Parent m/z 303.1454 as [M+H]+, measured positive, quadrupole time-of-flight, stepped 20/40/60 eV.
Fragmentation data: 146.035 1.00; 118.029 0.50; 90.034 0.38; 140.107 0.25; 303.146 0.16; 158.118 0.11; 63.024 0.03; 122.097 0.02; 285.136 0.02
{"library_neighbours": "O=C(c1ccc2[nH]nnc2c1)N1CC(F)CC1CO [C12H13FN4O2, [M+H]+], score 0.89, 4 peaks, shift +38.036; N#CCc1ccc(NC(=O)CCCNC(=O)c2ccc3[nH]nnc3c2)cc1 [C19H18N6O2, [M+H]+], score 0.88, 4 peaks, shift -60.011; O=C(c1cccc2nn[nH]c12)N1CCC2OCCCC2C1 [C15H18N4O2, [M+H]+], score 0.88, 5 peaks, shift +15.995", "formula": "C15H18N4O3", "fragments": "158.118 C8H16NO2+; 146.035 C7H4N3O+; 140.107 C8H14NO+; 90.034 C6H4N+; 63.024 C5H3+", "smiles": "O=C(O)CCC1CCCCN1C(=O)c1ccc2[nH]nnc2c1"}
